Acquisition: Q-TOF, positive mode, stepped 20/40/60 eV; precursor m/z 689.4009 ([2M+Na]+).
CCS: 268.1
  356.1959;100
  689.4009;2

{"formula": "C18H27N3O3"}
